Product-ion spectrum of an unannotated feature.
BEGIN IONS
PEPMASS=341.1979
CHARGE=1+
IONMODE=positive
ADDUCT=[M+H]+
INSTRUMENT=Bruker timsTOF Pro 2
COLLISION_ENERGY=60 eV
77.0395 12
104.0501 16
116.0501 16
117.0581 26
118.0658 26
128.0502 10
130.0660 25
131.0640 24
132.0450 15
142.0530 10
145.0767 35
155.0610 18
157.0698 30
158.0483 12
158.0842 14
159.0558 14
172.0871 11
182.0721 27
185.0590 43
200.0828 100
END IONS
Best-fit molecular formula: C19H24N4O2
Predicted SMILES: Cn1ncc(NC(=O)N2CCOCC3(CCC3)C2)c1-c1ccccc1
